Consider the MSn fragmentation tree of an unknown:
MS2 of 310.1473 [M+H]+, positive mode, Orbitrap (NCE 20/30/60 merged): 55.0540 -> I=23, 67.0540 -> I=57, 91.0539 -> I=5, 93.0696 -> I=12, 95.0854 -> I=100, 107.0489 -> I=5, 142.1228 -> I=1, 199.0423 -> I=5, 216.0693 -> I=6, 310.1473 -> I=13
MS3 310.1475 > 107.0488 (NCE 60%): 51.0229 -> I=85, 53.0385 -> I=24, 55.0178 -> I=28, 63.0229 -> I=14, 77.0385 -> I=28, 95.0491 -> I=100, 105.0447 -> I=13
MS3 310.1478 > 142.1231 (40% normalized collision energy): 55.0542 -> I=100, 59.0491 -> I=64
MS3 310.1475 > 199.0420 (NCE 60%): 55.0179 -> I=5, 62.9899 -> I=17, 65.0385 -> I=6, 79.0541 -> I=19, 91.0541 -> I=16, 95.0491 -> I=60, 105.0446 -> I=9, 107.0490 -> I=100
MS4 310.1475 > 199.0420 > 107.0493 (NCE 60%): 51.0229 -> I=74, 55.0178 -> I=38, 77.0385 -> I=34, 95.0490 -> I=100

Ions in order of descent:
C16H24NO3S+ -(C7H13N)-> C9H11O3S+
Formula: C16H23NO3S
Smiles: O=S(=O)(CCO)c1ccc(CNC2CCC23CCC3)cc1
